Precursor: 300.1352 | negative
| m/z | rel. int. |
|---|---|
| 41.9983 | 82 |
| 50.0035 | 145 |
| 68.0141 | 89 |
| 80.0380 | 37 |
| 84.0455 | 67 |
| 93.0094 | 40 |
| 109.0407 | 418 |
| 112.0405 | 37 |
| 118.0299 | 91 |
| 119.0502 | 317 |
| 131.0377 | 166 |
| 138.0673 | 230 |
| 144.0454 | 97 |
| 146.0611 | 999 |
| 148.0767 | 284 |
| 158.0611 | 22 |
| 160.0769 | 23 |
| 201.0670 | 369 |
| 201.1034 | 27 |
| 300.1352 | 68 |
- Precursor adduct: [M-H]-
- What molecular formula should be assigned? C16H19N3O3
- Main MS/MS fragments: 146.0611 C9H8NO-, 119.0502 C8H7O-, 109.0407 C5H5N2O-
- Which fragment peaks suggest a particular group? 41.9983 = cyanate
- Give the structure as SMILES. CCc1onc(C)c1NC(=O)N1CCc2ccc(O)cc2C1
- Instrument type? Orbitrap ID-X, MSn scans merged into one pseudo-MS2
- Energy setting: NCE 20/30/40/60 merged
